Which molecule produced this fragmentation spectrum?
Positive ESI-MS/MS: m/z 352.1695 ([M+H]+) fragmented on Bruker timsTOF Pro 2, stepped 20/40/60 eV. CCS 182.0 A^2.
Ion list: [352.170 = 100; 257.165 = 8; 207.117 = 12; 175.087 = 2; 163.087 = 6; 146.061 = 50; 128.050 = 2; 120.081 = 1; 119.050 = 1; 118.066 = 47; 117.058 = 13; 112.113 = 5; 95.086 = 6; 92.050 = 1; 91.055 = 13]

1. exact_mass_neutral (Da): 351.1617
2. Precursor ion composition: C17H26N3O3S+
3. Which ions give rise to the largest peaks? 146.061 C9H8NO+, 118.066 C8H8N+, 117.058 C8H7N+
4. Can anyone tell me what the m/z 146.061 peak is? C9H8NO+
5. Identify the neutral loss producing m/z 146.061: C8H18N2O2S
6. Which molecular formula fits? C17H25N3O3S
7. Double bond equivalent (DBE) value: 7
8. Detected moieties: amide; sulfonamide; pyridine
9. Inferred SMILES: CS(=O)(=O)NC1CCCCC1CNC(=O)C1CC1c1cccnc1
